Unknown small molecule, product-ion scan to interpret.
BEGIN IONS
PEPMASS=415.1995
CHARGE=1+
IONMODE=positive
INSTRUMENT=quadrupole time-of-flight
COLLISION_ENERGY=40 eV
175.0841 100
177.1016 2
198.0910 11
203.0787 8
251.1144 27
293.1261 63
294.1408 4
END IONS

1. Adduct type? [M+Na]+
2. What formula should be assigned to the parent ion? C24H28N2NaO3+
3. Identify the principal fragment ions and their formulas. 293.1261 C16H18N2NaO2+, 251.1144 C14H16N2NaO+, 203.0787 C9H12N2NaO2+, 198.0910 C13H12NO+, 175.0841 C8H12N2NaO+
4. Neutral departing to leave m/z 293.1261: C8H10O
5. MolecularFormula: C24H28N2O3
6. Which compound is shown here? 7-[2-(2-ethylphenoxy)-2-phenylacetyl]-2,7-diazaspiro[4.5]decan-3-one
7. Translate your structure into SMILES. CCc1ccccc1OC(C(=O)N1CCCC2(CNC(=O)C2)C1)c1ccccc1
